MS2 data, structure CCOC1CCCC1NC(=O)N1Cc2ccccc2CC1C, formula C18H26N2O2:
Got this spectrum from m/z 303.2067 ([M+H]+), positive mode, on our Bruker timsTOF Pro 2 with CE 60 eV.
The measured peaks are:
{"ions": [[131.086,47,"C10H11+"],[129.070,17,"C10H9+"],[128.062,4,"C10H8+"],[116.062,20,"C9H8+"],[115.055,11,"C9H7+"],[103.055,3,"C8H7+"],[91.055,100,"C7H7+"]]}
